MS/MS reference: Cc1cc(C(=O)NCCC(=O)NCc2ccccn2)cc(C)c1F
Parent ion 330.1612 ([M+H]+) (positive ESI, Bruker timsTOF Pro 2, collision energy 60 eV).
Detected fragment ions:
123.061 100 C8H8F+
151.056 81 C9H8FO+
103.055 35
92.050 33
77.039 17
109.077 7
